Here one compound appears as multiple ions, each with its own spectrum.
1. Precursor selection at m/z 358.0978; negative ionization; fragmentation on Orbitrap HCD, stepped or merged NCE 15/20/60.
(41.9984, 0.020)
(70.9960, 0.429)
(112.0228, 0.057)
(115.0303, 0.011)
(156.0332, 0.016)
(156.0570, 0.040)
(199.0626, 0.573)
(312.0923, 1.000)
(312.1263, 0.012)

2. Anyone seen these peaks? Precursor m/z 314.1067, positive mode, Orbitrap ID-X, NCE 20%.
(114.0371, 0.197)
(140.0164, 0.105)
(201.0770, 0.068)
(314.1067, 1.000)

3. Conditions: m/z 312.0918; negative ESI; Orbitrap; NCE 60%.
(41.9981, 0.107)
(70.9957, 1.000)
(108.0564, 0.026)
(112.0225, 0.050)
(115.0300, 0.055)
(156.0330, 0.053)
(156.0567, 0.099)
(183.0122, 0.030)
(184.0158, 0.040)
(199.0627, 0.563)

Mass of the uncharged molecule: 313.0996 from 358.0978 as [M+HCOO]-, 313.0994 from 314.1067 as [M+H]+, 313.0991 from 312.0918 as [M-H]-.
Formula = C15H15N5OS
Fragments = from the [M+H]+ precursor, 201.0770 C10H9N4O+, 140.0164 C6H6NOS+, 114.0371 C5H8NS+
Smiles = Cc1nc(-c2cccc(NC(=O)c3sc(C)nc3C)c2)n[nH]1
